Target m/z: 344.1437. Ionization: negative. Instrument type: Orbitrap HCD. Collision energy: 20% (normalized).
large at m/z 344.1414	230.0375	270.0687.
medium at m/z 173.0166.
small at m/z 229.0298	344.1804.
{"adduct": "[M-H]-", "candidate_formulas": "C18H23N3O2S (-0.4 ppm), C9H25FN7O2PS (-0.7 ppm), C13H18F3N7O (-4.4 ppm); 27 CHNOPSFCl formulas within 5 ppm", "formula": "C18H23N3O2S", "smiles": "CCCCOCCCN1CC(=O)C(c2nc3ccccc3s2)=C1N", "name": "(Chimeric precursor selection)"}
